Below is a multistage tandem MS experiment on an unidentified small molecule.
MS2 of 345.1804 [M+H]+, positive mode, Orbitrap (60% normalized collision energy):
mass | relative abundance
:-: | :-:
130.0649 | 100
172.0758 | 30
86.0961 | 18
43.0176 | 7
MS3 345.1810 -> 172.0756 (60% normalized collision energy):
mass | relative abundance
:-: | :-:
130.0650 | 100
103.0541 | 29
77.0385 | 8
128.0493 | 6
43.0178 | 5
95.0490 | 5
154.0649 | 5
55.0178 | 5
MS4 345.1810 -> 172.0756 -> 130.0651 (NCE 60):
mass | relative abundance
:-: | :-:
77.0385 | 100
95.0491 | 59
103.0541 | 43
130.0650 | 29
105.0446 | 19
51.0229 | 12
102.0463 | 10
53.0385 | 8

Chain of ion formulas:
C19H25N2O4+ -(C8H15NO3)-> C11H10NO+ -(C2H2O)-> C9H8N+
Question: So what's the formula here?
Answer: C19H24N2O4
Question: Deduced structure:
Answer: CC(=O)c1cn(CCC(=O)NC(CC(C)C)C(=O)O)c2ccccc12
